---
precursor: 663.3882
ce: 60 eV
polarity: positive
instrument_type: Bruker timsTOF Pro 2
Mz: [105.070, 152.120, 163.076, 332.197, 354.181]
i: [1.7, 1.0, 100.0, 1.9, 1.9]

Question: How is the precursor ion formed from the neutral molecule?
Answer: [2M+H]+
Question: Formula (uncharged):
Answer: C18H25N3O3
Question: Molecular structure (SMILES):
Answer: COc1c(C)cc(C(=O)N2CCC(N3CCNC3=O)CC2)cc1C
